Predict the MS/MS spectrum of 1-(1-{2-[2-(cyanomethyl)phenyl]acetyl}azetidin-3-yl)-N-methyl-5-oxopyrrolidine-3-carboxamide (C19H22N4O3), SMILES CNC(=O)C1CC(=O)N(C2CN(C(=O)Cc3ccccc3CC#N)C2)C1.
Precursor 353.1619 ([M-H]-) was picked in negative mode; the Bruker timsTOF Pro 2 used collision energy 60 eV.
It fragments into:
strong (>30%): 112.0405 [C5H6NO2-] 84.0465 [C4H6NO-]
medium (5-30%): 130.0650 [C9H8N-]
weak (<5%): 156.0455 [C10H6NO-]
CCS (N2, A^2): 179.9
